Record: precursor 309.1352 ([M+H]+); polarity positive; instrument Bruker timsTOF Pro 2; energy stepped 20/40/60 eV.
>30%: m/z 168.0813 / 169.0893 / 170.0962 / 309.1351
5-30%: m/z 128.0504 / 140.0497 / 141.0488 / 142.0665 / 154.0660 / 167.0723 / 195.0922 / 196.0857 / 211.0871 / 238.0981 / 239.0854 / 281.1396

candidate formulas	C14H17FN4O3 (-1.8 ppm), C17H16N4O2 (+1.9 ppm), C9H21ClN8S (-6.2 ppm), C10H21N4O5P (+9.6 ppm); 37 CHNOPSFCl formulas within 10 ppm
formula	C17H16N4O2
fragments	238.0981 C14H12N3O+, 170.0962 C12H12N+, 169.0893 C12H11N+, 168.0813 C12H10N+, 167.0723 C12H9N+, 154.0660 C11H8N+, 140.0497 C10H6N+, 128.0504 C9H6N+
groups	amide, benzene ring, pyridine
smiles	CNC(=O)Cc1noc(-c2cc(C3CC3)nc3ccccc23)n1
